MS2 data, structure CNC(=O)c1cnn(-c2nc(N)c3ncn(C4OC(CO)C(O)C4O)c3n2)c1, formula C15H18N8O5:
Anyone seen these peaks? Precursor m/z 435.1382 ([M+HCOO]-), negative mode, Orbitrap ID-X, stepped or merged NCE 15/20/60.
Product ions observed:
44.9977, 2.2; 132.0311, 31.7; 133.0151, 4.1; 149.0574, 3.1; 173.0576, 5.1; 199.0370, 4.2;
200.0683, 8.2; 230.0787, 4.6; 257.0896, 53.7; 389.1309, 100.0
